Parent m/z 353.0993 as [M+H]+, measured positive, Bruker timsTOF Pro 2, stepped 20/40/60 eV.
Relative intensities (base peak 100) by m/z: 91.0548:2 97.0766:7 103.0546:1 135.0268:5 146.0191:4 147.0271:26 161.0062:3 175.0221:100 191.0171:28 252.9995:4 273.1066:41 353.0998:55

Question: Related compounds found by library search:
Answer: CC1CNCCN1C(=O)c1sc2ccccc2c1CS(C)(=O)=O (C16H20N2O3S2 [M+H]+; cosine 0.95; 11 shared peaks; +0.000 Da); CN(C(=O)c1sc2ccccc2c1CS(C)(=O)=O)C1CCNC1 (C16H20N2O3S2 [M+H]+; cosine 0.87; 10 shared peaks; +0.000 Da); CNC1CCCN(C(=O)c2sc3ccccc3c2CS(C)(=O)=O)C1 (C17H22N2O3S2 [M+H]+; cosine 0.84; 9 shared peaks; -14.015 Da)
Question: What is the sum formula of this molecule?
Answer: C16H20N2O3S2
Question: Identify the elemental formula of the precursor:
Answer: C16H21N2O3S2+
Question: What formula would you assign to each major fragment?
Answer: 273.1066 C15H17N2OS+; 175.0221 C10H7OS+; 147.0271 C9H7S+
Question: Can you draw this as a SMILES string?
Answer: CC1CN(C(=O)c2sc3ccccc3c2CS(C)(=O)=O)CCN1
